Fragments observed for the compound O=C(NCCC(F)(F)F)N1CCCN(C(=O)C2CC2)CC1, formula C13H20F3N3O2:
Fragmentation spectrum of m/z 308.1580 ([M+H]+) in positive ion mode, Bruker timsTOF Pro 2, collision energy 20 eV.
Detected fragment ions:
+++ above 30% of base peak: 127.0872 [C6H11N2O+], 169.1342 [C9H17N2O+], 195.1133 [C10H15N2O2+], 308.1591 [C13H21F3N3O2+]
++ 5-30%: 101.1078 [C5H13N2+], 126.0918 [C7H12NO+]
+ below 5%: 240.1328 [C9H17F3N3O+]
CCS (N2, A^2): 160.1
